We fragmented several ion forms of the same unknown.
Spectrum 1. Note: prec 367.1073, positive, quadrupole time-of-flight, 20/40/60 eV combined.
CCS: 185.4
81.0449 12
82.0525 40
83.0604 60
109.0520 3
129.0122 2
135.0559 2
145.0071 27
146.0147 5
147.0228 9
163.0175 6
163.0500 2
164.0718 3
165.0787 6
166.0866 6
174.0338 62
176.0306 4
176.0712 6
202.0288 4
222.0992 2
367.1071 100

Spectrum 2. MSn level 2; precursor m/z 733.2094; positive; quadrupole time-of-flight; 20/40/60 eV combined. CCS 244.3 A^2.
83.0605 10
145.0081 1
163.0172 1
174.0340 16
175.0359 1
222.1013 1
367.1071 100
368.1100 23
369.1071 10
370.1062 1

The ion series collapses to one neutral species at 366.1000 from 367.1073 as [M+H]+; 366.1011 from 733.2094 as [2M+H]+.
Q: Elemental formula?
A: C15H18N4O5S
Q: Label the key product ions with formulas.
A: from the [2M+H]+ precursor, 367.1071 C15H19N4O5S+; 83.0605 C4H7N2+
Q: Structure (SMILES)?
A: Cn1cnc(S(=O)(=O)NCC(=O)Nc2ccc3c(c2)OCCCO3)c1
